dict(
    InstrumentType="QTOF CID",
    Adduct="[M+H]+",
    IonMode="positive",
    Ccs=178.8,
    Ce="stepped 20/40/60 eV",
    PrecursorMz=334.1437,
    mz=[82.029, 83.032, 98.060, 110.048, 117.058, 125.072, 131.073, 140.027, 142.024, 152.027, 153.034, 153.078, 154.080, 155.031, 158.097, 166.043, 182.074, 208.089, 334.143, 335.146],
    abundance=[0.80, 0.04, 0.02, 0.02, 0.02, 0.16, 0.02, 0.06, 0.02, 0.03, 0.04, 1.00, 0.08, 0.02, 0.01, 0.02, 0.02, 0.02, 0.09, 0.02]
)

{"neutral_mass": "333.1356", "precursor_ion": "C16H21ClN5O+", "formula": "C16H20ClN5O", "rdbe": "9", "smiles": "Cn1cc(C(=O)N2CCN(c3ccc(Cl)cc3)CC2(C)C)nn1", "name": "4-(4-chlorophenyl)-2,2-dimethyl-1-(1-methyl-1H-1,2,3-triazole-4-carbonyl)piperazine"}
